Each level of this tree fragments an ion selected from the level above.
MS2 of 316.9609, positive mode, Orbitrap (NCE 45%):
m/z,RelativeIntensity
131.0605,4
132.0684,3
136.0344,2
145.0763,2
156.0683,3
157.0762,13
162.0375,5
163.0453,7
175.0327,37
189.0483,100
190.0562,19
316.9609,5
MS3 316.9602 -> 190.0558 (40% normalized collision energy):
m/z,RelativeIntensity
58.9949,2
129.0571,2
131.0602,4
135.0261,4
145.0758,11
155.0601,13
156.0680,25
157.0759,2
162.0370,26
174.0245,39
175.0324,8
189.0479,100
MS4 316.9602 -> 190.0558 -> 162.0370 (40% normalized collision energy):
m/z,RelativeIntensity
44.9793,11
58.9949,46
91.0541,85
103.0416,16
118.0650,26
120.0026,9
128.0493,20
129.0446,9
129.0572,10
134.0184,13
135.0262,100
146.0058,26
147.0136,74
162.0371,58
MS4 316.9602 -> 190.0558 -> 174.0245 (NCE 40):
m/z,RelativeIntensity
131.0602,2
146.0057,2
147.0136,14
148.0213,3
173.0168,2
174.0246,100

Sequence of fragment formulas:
C10H10IN2S+ -(I)-> C10H10N2S+ -(CH2N)-> C9H8NS+
C10H10IN2S+ -(I)-> C10H10N2S+ -(CH4)-> C9H6N2S+
Question: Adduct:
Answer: [M+H]+
Question: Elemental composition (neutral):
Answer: C10H9IN2S
Question: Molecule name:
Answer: 4-(4-iodo-2,5-dimethyl-3-thienyl)pyrimidine
Question: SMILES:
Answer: Cc1sc(C)c(-c2ccncn2)c1I
